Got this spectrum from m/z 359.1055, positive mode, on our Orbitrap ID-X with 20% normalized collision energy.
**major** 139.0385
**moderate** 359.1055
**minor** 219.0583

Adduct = [M+H]+
Candidate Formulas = C18H18N2O4S (-1.4 ppm), C11H20F6N2S2 (+2.8 ppm), C15H19FN2O5S (-4.6 ppm); 62 CHNOPSFCl formulas within 5 ppm
Formula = C18H18N2O4S
Smiles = COC(=O)c1coc(Cn2cnc3sc4c(c3c2=O)CCC(C)C4)c1
